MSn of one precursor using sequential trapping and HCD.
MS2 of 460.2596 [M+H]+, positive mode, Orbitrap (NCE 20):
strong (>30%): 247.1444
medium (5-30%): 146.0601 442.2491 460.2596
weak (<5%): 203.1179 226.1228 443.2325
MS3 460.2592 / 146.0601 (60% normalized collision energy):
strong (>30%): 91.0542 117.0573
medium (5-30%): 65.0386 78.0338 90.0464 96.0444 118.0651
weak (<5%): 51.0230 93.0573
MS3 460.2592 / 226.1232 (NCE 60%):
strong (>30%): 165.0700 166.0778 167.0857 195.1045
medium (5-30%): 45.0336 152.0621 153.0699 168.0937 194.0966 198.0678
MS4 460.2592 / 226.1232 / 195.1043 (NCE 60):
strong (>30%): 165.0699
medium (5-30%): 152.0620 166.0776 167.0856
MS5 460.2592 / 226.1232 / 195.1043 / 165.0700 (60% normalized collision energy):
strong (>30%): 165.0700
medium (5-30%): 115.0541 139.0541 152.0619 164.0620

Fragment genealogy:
C28H34N3O3+, minus C19H26N2O2 gives C9H8NO+
C28H34N3O3+, minus C13H18N2O2 gives C15H16NO+, minus CH3O gives C14H13N+, minus CH4N gives C13H9+
FORMULA	C28H33N3O3
SMILES	COCc1ccc(-c2ccc(N(CC(N)C(C)OC)C(=O)C3CC3c3ccccn3)cc2)cc1
